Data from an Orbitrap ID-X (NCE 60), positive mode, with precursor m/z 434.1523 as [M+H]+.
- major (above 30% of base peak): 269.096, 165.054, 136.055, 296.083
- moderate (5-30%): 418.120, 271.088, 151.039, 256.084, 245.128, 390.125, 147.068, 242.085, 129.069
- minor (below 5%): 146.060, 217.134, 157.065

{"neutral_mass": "433.1438", "precursor_ion": "C24H21FN3O4+", "fragments": "418.120 C23H17FN3O4+; 390.125 C22H17FN3O3+; 296.083 C16H11FN3O2+; 165.054 C9H9O3+; 151.039 C8H7O3+", "formula": "C24H20FN3O4", "rdbe": "16", "groups": "amide, methoxy, benzene ring, pyrimidine, aryl fluoride", "smiles": "COc1ccc(C(=O)Nc2ccc3nc(C)n(-c4ccc(F)cc4)c(=O)c3c2)c(OC)c1"}
